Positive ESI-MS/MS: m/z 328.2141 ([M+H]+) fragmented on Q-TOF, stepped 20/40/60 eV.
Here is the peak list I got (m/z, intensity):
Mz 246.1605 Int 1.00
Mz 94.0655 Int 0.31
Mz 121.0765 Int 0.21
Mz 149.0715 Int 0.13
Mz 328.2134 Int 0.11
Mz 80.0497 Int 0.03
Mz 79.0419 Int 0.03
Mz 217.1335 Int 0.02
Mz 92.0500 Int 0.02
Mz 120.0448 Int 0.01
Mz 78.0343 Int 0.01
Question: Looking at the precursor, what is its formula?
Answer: C18H26N5O+
Question: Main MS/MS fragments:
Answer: 246.1605 C14H20N3O+, 149.0715 C8H9N2O+, 121.0765 C7H9N2+, 94.0655 C6H8N+
Question: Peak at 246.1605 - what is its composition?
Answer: C14H20N3O+
Question: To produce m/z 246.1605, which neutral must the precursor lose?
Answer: C4H6N2
Question: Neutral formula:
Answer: C18H25N5O
Question: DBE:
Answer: 9
Question: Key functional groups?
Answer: amide, pyridine, piperidine, pyrazole
Question: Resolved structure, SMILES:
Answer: Cc1cnn(CC2CCCCN2C(=O)c2ccnc(N(C)C)c2)c1
Question: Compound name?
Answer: N,N-dimethyl-4-{2-[(4-methyl-1H-pyrazol-1-yl)methyl]piperidine-1-carbonyl}pyridin-2-amine
